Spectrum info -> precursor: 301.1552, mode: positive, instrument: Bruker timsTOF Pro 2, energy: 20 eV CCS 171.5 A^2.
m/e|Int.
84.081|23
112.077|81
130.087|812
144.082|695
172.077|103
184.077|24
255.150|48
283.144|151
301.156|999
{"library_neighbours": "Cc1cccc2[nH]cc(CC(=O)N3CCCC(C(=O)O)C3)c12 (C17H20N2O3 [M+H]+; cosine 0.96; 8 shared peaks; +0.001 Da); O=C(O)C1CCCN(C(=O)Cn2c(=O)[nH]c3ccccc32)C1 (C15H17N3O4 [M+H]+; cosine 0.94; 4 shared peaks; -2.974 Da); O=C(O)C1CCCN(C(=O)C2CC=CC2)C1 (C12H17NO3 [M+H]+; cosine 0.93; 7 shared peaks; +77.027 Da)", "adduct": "[M+H]+", "candidate_formulas": "C17H20N2O3 (+1.8 ppm), C15H22F2N2S (+2.5 ppm), C9H24N4O5S (+3.9 ppm), C12H26F2N2S2 (-8.7 ppm); 33 CHNOPSFCl formulas within 10 ppm", "formula": "C17H20N2O3", "fragments": "283.144 C17H19N2O2+, 144.082 C10H10N+, 130.087 C6H12NO2+", "smiles": "Cc1ccc2c(CC(=O)N3CCCC(C(=O)O)C3)c[nH]c2c1"}
